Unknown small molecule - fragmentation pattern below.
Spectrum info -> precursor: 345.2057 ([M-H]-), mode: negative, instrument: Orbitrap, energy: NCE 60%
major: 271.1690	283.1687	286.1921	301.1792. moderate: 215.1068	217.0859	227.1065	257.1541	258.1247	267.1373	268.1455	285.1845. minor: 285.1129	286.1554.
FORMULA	C21H30O4
NP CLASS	Terpenoids > Diterpenoids > Abietane diterpenoids
GROUPS	carboxylic acid; phenol; methoxy; benzene ring
NAME	12-O-Methylcarnosic acid
SMILES	COc1c(C(C)C)cc2c(c1O)C1(C(=O)O)CCCC(C)(C)C1CC2
MAIN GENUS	Salvia
